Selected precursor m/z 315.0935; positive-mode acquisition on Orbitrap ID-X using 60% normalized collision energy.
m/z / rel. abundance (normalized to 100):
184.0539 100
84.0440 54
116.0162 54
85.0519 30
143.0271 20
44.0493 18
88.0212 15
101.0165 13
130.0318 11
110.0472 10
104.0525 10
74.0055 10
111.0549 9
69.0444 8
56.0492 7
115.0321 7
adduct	[M+H]+
candidate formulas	C7H19ClN8S2 (-0.1 ppm), C12H18N4O2S2 (-2.8 ppm), C13H24Cl2O2S (-3.8 ppm); 36 CHNOPSFCl formulas within 5 ppm
formula	C12H18N4O2S2
smiles	Cc1nsc(N2CCOC(C(=O)N3CCSCC3)C2)n1
